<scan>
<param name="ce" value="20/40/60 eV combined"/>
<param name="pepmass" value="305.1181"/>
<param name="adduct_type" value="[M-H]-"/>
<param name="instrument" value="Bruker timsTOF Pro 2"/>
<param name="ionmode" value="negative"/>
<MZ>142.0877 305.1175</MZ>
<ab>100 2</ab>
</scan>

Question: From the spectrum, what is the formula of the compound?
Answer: C12H22N2O5S
Question: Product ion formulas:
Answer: 142.0877 C7H12NO2-
Question: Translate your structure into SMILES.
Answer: C1(C)CN(C(=O)NCC(C)S(C)(=O)=O)CCC1C(=O)O
Question: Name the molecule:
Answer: 1-[(2-methanesulfonylpropyl)carbamoyl]-3-methylpiperidine-4-carboxylic acid
